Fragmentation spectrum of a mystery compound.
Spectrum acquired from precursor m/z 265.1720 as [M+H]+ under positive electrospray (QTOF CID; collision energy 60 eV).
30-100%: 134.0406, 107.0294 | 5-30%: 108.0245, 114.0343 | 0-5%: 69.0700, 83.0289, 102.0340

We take [M+H]+, so the intact neutral weighs 265.1720 - 1.0073 = 264.1647 Da.
The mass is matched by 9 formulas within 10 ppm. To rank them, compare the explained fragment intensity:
C15H21FN2O +3.5 ppm, 97%
C18H20N2 +7.9 ppm, 7%
C8H18F2N8 +9.4 ppm, 4%
C15H24N2S -4.9 ppm, 3%
Fragment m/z 134.0406 (C8H5FN+) is derivable from C15H21FN2O only; C18H20N2 lacks the atoms for it.
Scoring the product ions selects C15H21FN2O (mass error +3.5 ppm, RDBE 6).
Product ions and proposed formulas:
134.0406 C8H5FN+, loss of C7H17NO
114.0343 C8H4N+, loss of C7H18FNO
107.0294 C7H4F+, loss of C8H18N2O
102.0340 C7H4N+, loss of C8H18FNO
69.0700 C5H9+, loss of C10H13FN2O
What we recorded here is 2-fluoro-5-{[(1-hydroxy-4,4-dimethylpentan-3-yl)amino]methyl}benzonitrile, with formula C15H21FN2O and SMILES C(NC(CCO)C(C)(C)C)c1ccc(F)c(C#N)c1.
Exact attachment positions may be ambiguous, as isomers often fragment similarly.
